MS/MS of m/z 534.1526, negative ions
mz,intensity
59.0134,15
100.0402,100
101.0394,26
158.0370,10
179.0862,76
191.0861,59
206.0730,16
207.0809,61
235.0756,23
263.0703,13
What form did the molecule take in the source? [M+Cl]-. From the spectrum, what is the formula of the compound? C26H29NO9. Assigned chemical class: Carbohydrates and carbohydrate conjugates. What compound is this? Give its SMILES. COCC1OC(OC2OC(=O)C(C(O)c3ccccc3)=C2c2ccccc2)C(NC(C)=O)C(O)C1O. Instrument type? Orbitrap ID-X. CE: NCE 60%.
